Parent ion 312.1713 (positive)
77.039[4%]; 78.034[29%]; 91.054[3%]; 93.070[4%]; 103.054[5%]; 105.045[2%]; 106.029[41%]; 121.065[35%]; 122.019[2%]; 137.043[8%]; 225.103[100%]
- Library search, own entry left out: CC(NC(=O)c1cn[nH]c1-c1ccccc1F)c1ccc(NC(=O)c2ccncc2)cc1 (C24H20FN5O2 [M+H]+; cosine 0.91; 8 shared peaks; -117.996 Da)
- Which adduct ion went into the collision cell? [M+H]+
- Possible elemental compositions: C18H21N3O2 (+2.1 ppm), C13H27FNO4P (-6.9 ppm), C16H20F3N3 (+9.9 ppm); 26 CHNOPSFCl formulas within 10 ppm
- What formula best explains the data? C18H21N3O2
- Which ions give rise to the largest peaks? 225.103 C14H13N2O+; 106.029 C6H4NO+; 103.054 C8H7+; 91.054 C7H7+; 78.034 C5H4N+; 77.039 C6H5+
- 2D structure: CC(C)C(=O)NC(C)c1ccc(NC(=O)c2ccncc2)cc1
- MS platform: Bruker timsTOF Pro 2
- Energy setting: stepped 20/40/60 eV
- Collision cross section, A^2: 172.3
